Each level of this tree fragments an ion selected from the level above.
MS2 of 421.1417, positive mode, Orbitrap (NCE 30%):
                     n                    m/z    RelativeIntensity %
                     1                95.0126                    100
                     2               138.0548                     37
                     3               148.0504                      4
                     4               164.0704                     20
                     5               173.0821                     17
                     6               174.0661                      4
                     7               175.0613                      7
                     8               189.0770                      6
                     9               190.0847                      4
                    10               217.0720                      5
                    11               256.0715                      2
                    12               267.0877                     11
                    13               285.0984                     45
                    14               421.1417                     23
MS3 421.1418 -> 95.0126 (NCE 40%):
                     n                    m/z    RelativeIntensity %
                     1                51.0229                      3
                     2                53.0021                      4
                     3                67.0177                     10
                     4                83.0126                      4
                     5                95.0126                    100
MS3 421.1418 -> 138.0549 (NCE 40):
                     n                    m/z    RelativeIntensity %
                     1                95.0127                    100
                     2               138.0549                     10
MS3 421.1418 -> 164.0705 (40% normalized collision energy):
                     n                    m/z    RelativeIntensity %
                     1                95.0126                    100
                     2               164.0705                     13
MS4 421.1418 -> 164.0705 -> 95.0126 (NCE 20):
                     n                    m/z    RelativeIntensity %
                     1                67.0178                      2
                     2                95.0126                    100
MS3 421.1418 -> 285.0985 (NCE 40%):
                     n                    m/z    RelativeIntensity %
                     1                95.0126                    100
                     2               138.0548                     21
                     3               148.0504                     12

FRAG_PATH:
C21H18FN6O3+ -(C16H15FN6O)-> C5H3O2+
C21H18FN6O3+ -(C14H10FN5O)-> C7H8NO2+
C21H18FN6O3+ -(C12H8FN5O)-> C9H10NO2+ -(C4H7N)-> C5H3O2+
- Precursor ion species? [M+H]+
- Composition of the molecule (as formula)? C21H17FN6O3
- Structure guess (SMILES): O=C(c1ccco1)N1CCN(c2ncncc2-c2nc(-c3ccccc3F)no2)CC1
